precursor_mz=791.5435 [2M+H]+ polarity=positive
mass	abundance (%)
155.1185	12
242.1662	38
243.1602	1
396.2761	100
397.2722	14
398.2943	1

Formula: C23H33N5O
Fragments: 396.2761 C23H34N5O+; 242.1662 C15H20N3+; 155.1185 C8H15N2O+
Name: N-[2-(3-aminocyclopentyl)ethyl]-7,7-dimethyl-1-phenyl-1H,4H,5H,6H,7H,8H-pyrazolo[4,3-c]azepine-5-carboxamide
Smiles: CC1(C)Cc2c(cnn2-c2ccccc2)CN(C(=O)NCCC2CCC(N)C2)C1
Instrument: Bruker timsTOF Pro 2
Collision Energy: 40 eV
Ccs: 283.8
